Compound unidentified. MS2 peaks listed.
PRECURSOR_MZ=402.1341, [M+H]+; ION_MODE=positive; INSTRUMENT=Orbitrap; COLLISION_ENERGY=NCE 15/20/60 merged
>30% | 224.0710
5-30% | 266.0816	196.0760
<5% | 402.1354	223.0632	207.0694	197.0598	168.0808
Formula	C24H19NO5
Smiles	CC(=O)Oc1ccc(C2(c3ccc(OC(C)=O)cc3)C(=O)Nc3ccccc32)cc1
Name	Oxyphenisatin acetate
